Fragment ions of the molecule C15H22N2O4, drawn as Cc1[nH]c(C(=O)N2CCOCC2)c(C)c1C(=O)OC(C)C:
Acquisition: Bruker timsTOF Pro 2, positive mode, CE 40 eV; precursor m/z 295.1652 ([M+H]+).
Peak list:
+++ 30-100%: [166.051 [C8H8NO3+]]
++ 5-30%: [122.061 [C7H8NO+]	88.076 [C4H10NO+]	70.029 [C3H4NO+]	114.055 [C5H8NO2+]	120.045 [C7H6NO+]	148.040 [C8H6NO2+]]
+ 0-5%: [208.098 [C11H14NO3+]	94.066 [C6H8N+]]
